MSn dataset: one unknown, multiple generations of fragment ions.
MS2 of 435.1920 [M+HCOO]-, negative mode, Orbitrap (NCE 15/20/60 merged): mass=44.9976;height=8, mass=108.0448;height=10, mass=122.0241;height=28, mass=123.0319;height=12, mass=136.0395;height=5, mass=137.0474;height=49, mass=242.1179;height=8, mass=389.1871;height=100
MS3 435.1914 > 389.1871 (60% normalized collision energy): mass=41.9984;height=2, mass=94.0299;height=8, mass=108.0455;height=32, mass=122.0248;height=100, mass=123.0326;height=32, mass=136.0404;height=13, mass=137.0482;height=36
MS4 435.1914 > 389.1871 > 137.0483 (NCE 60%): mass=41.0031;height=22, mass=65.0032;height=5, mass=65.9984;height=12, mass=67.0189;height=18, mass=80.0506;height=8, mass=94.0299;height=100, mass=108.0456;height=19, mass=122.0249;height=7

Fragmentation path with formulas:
C25H27N2O5- -(CH2O2)-> C24H25N2O3- -(C17H18NO)-> C7H7NO2-
Formula: C24H26N2O3
Smiles: Cc1ccc(COc2cn(CC(=O)NCCc3ccccc3)c(C)cc2=O)cc1
